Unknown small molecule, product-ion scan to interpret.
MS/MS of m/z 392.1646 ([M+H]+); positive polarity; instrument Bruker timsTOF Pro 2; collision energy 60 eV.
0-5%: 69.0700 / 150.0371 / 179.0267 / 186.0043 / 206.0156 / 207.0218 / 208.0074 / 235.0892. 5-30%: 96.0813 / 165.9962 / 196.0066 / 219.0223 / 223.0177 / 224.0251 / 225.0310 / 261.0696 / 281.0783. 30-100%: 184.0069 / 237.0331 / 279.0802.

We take [M+H]+, so the intact neutral weighs 392.1646 - 1.0073 = 391.1573 Da.
Candidates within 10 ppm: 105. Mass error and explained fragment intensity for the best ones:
C12H25N9O2S2 +0.2 ppm, 81%
C19H25N3O4S +1.9 ppm, 83%
C17H27F2N3OS2 +2.5 ppm, 78%
Chosen: C19H25N3O4S. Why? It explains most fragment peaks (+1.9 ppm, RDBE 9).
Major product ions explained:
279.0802 C13H15N2O3S+, loss of C6H11NO
261.0696 C13H13N2O2S+, loss of C6H13NO2
237.0331 C10H9N2O3S+, loss of C9H17NO
235.0892 C12H15N2OS+, loss of C7H11NO3
219.0223 C10H7N2O2S+, loss of C9H19NO2
206.0156 C9H6N2O2S+, loss of C10H20NO2
96.0813 C6H10N+, loss of C13H16N2O4S
Explained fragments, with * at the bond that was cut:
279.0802 *OC(=O)c1sc2nc3n(c(=O)c2c1C)CCCCC3
261.0696 *C(=O)c1sc2nc3n(c(=O)c2c1C)CCCCC3
235.0892 *c1sc2nc3n(c(=O)c2c1C)CCCCC3
Our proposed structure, Cc1c(C(=O)OCC(=O)NCC(C)C)sc2nc3n(c(=O)c12)CCCCC3, matches the formula C19H25N3O4S.
